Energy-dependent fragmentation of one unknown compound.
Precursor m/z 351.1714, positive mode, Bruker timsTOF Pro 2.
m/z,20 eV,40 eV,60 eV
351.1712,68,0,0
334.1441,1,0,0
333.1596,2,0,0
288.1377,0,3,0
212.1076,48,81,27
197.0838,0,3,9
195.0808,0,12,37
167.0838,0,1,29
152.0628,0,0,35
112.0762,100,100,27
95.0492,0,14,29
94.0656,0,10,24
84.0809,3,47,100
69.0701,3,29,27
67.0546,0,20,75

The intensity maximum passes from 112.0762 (C6H10NO+) at low energy to 84.0809 (C5H10N+) at high energy.
Which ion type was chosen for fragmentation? [M+H]+. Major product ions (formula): 212.1076 C14H14NO+, 195.0808 C14H11O+, 152.0628 C12H8+, 112.0762 C6H10NO+, 95.0492 C6H7O+, 94.0656 C6H8N+, 84.0809 C5H10N+, 69.0701 C5H9+. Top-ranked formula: C21H22N2O3. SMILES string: c1(NC(=O)C2CCCCC(=O)N2)cccc(-c2ccc3c(c2)CCO3)c1.
